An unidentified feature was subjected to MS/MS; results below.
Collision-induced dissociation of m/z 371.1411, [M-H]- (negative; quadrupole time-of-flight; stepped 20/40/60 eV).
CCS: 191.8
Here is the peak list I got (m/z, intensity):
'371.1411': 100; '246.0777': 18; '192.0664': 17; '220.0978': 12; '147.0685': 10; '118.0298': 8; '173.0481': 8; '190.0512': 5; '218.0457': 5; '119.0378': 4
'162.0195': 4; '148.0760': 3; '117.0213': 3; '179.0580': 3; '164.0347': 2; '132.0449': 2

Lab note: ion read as [M-H]-, so M = 371.1411 + 1.0073 = 372.1484 Da.
formula_candidates=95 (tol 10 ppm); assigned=C20H21FN2O4; error=-0.4 ppm; rdbe=11
Interpreting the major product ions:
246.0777 C13H12NO4-, loss of C7H8FN
220.0978 C12H14NO3-, loss of C8H6FNO
192.0664 C10H10NO3-, loss of C10H10FNO
173.0481 C10H7NO2-, loss of C10H13FNO2
147.0685 C9H9NO-, loss of C11H11FNO3
Assigned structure c1c(C(=O)OCC)ccc2c1N(CC(=O)NCc1ccc(F)cc1)CCO2; molecular formula C20H21FN2O4.
